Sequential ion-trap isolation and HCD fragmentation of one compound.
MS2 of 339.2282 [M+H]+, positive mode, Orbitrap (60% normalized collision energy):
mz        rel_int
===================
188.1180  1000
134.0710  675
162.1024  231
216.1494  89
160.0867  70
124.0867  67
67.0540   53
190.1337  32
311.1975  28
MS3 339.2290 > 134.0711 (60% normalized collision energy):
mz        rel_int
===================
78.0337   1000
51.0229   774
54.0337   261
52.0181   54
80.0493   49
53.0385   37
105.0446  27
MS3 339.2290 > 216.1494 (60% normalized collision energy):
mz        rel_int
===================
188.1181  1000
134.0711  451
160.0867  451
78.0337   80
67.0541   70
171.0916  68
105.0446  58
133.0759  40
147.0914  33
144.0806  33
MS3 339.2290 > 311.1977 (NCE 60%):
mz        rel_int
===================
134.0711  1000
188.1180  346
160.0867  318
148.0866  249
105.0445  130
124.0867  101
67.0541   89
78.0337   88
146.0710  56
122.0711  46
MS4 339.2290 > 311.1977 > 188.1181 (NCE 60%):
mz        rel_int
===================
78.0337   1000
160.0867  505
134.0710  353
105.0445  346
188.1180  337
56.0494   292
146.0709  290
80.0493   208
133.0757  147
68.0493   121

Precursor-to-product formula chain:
C19H27N6+ -(C12H19N3)-> C7H8N3+
C19H27N6+ -(C6H9N3)-> C13H18N3+
C19H27N6+ -(C2H4)-> C17H23N6+ -(C6H9N3)-> C11H14N3+
- Formula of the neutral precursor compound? C19H26N6
- Annotated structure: Cc1cnc(N(C)C2CCCN(c3cc(C4CCC4)ncn3)C2)nc1
- So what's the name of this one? N-[1-(6-cyclobutylpyrimidin-4-yl)piperidin-3-yl]-N,5-dimethylpyrimidin-2-amine
